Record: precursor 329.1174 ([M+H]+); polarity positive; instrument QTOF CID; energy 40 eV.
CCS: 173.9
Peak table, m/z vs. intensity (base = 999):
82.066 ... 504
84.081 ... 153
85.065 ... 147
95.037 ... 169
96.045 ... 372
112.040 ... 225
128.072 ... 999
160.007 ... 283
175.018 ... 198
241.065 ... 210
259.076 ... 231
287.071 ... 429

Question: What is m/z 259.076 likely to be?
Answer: C10H15N2O4S+
Question: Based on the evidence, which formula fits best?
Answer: C14H20N2O5S
Question: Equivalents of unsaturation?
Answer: 6
Question: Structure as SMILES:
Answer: O(c1cncc(S(=O)(=O)N2CCCC2(C)C(=O)O)c1)C(C)C
Question: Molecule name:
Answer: 2-methyl-1-{[5-(propan-2-yloxy)pyridin-3-yl]sulfonyl}pyrrolidine-2-carboxylic acid
